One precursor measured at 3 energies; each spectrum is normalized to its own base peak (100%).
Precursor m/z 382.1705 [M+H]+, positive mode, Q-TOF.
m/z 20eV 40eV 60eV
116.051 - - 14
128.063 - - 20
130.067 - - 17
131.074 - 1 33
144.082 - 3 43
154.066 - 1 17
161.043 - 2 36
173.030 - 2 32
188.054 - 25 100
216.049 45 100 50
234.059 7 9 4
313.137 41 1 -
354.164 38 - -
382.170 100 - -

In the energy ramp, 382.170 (C20H24N5OS+) starts as the base peak and 188.054 (C11H10NS+) ends as it.
FRAGMENTS	313.137 C18H21N2OS+; 216.049 C12H10NOS+; 188.054 C11H10NS+; 173.030 C10H7NS+
FORMULA	C20H23N5OS
SMILES	c1(C)cc(C)ccc1-c1nc(C(=O)N2CCCC(Cn3ccnn3)C2)cs1
